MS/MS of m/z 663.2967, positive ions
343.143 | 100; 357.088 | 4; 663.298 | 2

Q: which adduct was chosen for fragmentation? [2M+Na]+
Which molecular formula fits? C17H21FN2O3
Key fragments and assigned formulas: 343.143 C17H21FN2NaO3+
MS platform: Bruker timsTOF Pro 2
Which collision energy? 20 eV
CCS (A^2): 252.2
